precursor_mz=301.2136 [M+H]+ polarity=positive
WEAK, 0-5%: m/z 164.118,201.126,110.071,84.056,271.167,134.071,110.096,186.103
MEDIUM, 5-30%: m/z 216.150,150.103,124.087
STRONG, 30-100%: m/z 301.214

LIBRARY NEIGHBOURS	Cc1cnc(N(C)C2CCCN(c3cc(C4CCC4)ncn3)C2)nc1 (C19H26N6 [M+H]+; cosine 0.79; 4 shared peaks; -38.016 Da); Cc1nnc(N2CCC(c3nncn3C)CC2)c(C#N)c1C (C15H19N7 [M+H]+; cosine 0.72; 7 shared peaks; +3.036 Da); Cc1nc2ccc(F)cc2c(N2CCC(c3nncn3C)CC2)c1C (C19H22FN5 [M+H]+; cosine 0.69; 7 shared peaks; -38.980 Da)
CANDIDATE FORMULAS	C16H24N6 (+0.3 ppm), C18H27F3 (-0.5 ppm), C13H25FN6O (-3.5 ppm), C15H28N2O4 (+4.7 ppm); 5 CHNOPSFCl formulas within 5 ppm
FORMULA	C16H24N6
FRAGMENTS	216.150 C13H18N3+; 150.103 C8H12N3+; 124.087 C6H10N3+
GROUPS	piperidine; pyrimidine
SMILES	n1(C)cnnc1C1CCN(c2nccc(C(C)(C)C)n2)CC1
INSTRUMENT	Orbitrap ID-X
COLLISION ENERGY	stepped or merged NCE 20/60
